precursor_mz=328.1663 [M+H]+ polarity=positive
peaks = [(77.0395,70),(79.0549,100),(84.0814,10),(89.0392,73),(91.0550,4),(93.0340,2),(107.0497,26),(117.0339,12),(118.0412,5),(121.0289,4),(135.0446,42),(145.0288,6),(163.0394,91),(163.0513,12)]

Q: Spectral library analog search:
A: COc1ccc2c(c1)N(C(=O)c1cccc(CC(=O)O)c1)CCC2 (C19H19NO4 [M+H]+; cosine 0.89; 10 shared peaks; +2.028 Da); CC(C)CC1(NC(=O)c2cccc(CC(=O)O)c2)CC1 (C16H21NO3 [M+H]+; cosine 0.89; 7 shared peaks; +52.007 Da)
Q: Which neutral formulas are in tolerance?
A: C9H23FN7O3P (+1.9 ppm), C18H21N3O3 (+2.2 ppm), C13H27FNO5P (-6.3 ppm), C11H26N3O6P (+9.5 ppm); 36 CHNOPSFCl formulas within 10 ppm
Q: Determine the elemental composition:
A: C18H21N3O3
Q: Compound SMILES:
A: Cc1cnn(C2CCCN(C(=O)c3ccc(CC(=O)O)cc3)C2)c1
Q: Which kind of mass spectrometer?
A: Bruker timsTOF Pro 2
Q: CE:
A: 60 eV
Q: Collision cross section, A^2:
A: 182.9
